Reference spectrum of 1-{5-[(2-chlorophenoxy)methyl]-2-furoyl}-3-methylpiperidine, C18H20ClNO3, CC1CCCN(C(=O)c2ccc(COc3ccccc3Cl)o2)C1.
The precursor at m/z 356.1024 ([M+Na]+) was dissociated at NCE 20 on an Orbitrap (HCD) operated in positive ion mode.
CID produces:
m/z: 229.107 320.126 321.134 356.102
INTENSITY: 28 4 3 100
